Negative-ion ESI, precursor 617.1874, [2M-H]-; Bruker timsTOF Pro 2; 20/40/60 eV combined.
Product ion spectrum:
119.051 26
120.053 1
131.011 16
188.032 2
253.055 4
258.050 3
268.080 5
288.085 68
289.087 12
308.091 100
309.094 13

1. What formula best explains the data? C16H14F3NO2
2. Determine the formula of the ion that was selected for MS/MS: C32H27F6N2O4-
3. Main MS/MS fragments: 308.091 C16H13F3NO2-; 131.011 C6H2F3-; 119.051 C8H7O-
4. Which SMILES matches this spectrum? CC(c1cccc(O)c1)N(C)C(=O)c1ccc(F)c(F)c1F
